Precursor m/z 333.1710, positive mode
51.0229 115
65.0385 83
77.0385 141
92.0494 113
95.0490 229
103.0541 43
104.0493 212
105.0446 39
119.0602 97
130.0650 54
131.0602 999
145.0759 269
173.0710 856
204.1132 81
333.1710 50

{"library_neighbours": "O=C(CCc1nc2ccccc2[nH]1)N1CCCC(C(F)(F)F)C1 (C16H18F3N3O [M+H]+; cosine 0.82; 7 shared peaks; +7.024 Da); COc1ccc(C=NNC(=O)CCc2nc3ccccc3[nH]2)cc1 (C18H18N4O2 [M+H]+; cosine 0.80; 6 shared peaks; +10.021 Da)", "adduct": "[M+H]+", "formula": "C20H20N4O", "precursor_ion": "C20H21N4O+", "smiles": "CC(c1cccc(C#N)c1)N(C)C(=O)CCc1[nH]nc2ccccc12", "instrument": "Orbitrap ID-X, MSn scans merged into one pseudo-MS2", "collision_energy": "NCE 20/30/40/60 merged"}
